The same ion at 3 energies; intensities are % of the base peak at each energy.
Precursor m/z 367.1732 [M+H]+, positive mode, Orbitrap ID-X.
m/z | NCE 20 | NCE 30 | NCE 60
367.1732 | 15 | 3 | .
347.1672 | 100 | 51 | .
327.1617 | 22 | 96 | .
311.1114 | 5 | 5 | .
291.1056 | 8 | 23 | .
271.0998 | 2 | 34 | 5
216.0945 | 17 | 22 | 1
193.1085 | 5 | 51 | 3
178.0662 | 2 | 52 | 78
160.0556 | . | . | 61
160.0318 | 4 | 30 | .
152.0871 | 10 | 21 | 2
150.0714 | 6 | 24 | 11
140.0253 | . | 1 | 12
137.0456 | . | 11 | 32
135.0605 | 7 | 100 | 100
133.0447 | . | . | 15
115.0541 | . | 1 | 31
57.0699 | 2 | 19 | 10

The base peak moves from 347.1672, C18H21F2N4O+, at the lowest energy to 135.0605, C9H8F+, at the highest.
FRAGMENTS	347.1672 C18H21F2N4O+, 327.1617 C18H20FN4O+, 291.1056 C14H13F2N4O+, 271.0998 C14H12FN4O+, 216.0945 C9H12F2N3O+, 193.1085 C9H13N4O+, 178.0662 C10H9FNO+, 160.0556 C10H7FN+
FORMULA	C18H21F3N4O
SMILES	CC(C)Cn1ncc(NC(=O)N2CCc3cc(F)ccc3C2)c1C(F)F
